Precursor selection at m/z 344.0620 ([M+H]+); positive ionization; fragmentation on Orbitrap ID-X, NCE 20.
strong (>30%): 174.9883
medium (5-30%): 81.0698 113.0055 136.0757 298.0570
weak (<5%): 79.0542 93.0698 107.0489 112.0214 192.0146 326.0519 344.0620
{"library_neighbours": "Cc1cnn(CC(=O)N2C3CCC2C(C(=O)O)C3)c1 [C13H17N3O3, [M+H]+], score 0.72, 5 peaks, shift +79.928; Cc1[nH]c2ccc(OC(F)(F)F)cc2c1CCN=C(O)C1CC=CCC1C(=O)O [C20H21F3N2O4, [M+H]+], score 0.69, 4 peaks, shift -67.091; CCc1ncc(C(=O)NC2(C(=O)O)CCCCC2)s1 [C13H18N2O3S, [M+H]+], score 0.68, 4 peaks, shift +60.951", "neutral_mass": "343.0548", "formula": "C14H17NO5S2", "precursor_ion": "C14H18NO5S2+", "smiles": "CS(=O)(=O)c1ccc(CNC(=O)C2(C(=O)O)CC=CCC2)s1"}
